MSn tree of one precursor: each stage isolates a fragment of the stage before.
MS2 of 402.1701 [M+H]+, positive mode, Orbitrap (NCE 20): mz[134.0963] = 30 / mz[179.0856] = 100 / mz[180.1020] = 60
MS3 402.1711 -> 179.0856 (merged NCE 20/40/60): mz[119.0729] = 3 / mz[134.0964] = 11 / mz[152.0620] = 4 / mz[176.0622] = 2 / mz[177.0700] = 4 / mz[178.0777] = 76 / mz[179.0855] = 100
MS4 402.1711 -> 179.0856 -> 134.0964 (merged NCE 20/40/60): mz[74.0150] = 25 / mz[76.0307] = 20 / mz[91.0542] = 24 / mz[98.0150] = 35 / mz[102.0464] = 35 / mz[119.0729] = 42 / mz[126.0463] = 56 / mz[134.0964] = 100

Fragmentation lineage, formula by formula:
C25H24NO4+ -(C11H13NO4)-> C14H11+
Formula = C25H23NO4
Smiles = CN(C(=O)OCC1c2ccccc2-c2ccccc21)C(Cc1ccccc1)C(=O)O
